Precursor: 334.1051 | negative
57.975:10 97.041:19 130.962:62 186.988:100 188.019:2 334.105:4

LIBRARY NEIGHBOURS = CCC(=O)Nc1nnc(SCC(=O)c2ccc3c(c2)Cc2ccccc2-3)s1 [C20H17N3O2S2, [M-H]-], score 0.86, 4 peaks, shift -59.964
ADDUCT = [M-H]-
NEUTRAL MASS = 335.1126
CANDIDATE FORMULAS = C16H21N3OS2 (-0.7 ppm), C14H23FNO3PS (+1.0 ppm), C12H21ClF3NO4 (+3.7 ppm), C16H15F6N (+4.5 ppm), C11H16F3N7S (-4.8 ppm); 36 CHNOPSFCl formulas within 5 ppm
FORMULA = C16H21N3OS2
FRAGMENTS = 186.988 C5H5N3OS2-, 130.962 C2HN3S2-
SMILES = CCC(=O)Nc1nnc(SCc2ccc(C(C)(C)C)cc2)s1
INSTRUMENT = Orbitrap ID-X
COLLISION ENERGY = 30% (normalized)
